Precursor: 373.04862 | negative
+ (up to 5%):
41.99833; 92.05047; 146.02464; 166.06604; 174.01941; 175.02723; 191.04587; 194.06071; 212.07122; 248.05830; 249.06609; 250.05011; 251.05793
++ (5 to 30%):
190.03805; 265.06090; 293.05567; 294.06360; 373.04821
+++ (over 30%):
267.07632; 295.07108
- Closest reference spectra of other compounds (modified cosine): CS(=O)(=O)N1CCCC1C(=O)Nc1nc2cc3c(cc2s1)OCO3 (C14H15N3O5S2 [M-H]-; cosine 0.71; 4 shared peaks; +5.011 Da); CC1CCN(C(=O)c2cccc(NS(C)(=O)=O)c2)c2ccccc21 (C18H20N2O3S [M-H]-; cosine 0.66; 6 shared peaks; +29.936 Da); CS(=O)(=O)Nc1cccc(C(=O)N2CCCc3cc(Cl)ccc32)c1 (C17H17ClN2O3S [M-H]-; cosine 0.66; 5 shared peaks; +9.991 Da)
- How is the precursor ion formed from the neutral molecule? [M-H]-
- Formulas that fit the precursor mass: C18H7FN6O3 (-1.3 ppm), C14H18ClF3O4S (-2.0 ppm), C11H13ClFN8O2P (-3.4 ppm), C17H14N2O6S (-3.6 ppm), C17H20ClFO2S2 (-4.9 ppm); 96 CHNOPSFCl formulas within 5 ppm
- Identify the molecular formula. C17H14N2O6S
- Give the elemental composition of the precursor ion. C17H13N2O6S-
- Characteristic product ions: 41.99833 = cyanate
- Propose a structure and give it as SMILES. CS(=O)(=O)Nc1cc2occ(NC=O)c(=O)c2cc1Oc1ccccc1
- Annotated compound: Iguratimod
- Instrument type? Orbitrap ID-X, MSn scans merged into one pseudo-MS2
- Which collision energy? stepped or merged NCE 20/30/40/60
